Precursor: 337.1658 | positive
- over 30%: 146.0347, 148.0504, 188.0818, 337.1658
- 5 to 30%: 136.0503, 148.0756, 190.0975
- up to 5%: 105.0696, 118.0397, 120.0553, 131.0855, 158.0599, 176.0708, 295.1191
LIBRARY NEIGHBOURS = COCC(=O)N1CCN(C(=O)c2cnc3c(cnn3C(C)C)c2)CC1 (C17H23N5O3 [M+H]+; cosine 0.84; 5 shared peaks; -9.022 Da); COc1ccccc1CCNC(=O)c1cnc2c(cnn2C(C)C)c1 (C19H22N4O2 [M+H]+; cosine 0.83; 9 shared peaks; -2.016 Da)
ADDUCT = [M+H]+
NEUTRAL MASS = 336.1586
FORMULA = C19H20N4O2
GROUPS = amide, phenol, benzene ring, pyridine, pyrazole
SMILES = CC(C)n1ncc2cc(C(=O)N3CCc4ccc(O)cc4C3)cnc21
INSTRUMENT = Orbitrap ID-X
COLLISION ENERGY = NCE 20/30/60 merged
